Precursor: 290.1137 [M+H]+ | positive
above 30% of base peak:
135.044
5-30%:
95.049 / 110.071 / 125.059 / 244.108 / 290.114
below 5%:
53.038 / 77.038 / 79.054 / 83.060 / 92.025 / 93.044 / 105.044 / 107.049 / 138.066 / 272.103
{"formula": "C14H15N3O4", "neutral_losses": "CH2O2 (formic acid (or H2O + CO)) to 244.108", "diagnostic_ions": "135.044 = methylenedioxybenzyl or methoxybenzoyl; 110.071 = histidine immonium; 77.038 = phenyl", "rdbe": "9", "class": "Amino acids, peptides, and analogues", "smiles": "COc1ccc(C(=O)NC(Cc2cnc[nH]2)C(=O)O)cc1", "instrument": "Orbitrap ID-X", "collision_energy": "merged NCE 20/30/60"}
